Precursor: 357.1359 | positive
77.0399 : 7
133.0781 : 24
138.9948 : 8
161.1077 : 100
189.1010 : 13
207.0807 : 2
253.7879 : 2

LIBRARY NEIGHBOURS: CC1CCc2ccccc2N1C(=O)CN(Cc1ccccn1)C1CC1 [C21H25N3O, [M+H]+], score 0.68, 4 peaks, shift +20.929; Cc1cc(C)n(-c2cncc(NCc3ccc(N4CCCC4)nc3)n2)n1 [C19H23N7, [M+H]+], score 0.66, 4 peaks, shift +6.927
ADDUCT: [M+Na]+
FORMULA: C16H22N4O2S
DIAGNOSTIC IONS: 77.0399 = phenyl
GROUPS: aniline nitrogen; sulfonamide; benzene ring; pyrazole
SMILES: CCN1CCN(S(=O)(=O)c2c(C)nn(C)c2C)c2ccccc21
NAME: 1-ethyl-4-[(1,3,5-trimethyl-1H-pyrazol-4-yl)sulfonyl]-1,2,3,4-tetrahydroquinoxaline
INSTRUMENT: Bruker timsTOF Pro 2
COLLISION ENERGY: 40 eV
CCS: 181.9
